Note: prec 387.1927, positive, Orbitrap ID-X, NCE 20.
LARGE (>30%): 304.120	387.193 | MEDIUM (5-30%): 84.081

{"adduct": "[M+H]+", "neutral_mass": "386.1855", "candidate_formulas": "C22H22N6O (-0.2 ppm), C19H31O6P (-1.0 ppm), C20H32FO2PS (+2.5 ppm), C21H27ClN4O (-5.0 ppm); 44 CHNOPSFCl formulas within 5 ppm", "formula": "C22H22N6O", "fragments": "304.120 C17H14N5O+; 84.081 C5H10N+", "diagnostic_ions": "84.081 = tetrahydropyridinium (piperidine type)", "class": "Benzenoids > Benzene and substituted derivatives > Diphenylethers", "groups": "secondary amine, benzene ring, piperidine, pyrazole, pyrimidine", "smiles": "Nc1ncnc2c1c(-c1ccc(Oc3ccccc3)cc1)nn2C1CCCNC1", "name": "Btk inhibitor 1"}
